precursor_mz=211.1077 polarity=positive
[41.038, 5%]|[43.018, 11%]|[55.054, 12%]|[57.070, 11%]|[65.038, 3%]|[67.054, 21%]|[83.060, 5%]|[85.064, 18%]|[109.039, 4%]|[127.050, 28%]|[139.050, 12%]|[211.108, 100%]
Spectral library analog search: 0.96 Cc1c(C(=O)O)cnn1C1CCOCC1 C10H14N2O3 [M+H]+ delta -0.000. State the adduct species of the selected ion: [M+H]+. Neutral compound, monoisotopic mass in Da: 210.1004. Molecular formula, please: C10H14N2O3. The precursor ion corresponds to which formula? C10H15N2O3+. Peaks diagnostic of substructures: 57.070 = butyl cation. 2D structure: Cc1nn(C2CCOCC2)cc1C(=O)O. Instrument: Orbitrap ID-X. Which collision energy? NCE 15/20/30/60 merged.
